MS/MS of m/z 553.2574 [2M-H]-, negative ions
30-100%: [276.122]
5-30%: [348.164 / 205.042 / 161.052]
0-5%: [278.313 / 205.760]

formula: C15H19NO4
fragments: 276.122 C15H18NO4-
instrument: Bruker timsTOF Pro 2
collision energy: 20 eV
ccs: 231.7
